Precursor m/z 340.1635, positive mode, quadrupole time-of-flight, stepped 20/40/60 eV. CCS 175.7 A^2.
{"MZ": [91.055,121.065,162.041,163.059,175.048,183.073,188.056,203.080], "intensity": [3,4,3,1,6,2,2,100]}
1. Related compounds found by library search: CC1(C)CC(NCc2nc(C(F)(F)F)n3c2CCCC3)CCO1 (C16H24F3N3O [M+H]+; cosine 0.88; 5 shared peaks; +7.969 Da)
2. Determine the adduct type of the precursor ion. [M+H]+
3. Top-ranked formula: C17H20F3N3O
4. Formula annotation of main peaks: 203.080 C9H10F3N2+; 175.048 C7H6F3N2+; 121.065 C8H9O+
5. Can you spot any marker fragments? 91.055 = benzyl/tropylium
6. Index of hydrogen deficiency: 8
7. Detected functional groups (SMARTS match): methoxy; secondary amine; benzene ring; imidazole; trifluoromethyl
8. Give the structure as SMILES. COc1ccccc1CNCc1c(C(F)(F)F)nc2n1CCCC2
